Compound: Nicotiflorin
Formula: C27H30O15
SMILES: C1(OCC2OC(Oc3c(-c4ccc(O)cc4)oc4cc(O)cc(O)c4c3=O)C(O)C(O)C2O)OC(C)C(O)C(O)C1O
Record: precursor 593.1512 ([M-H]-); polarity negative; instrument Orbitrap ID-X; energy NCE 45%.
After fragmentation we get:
229.0494 : 4;
255.0290 : 14;
256.0367 : 3;
257.0447 : 4;
284.0316 : 99;
285.0393 : 100
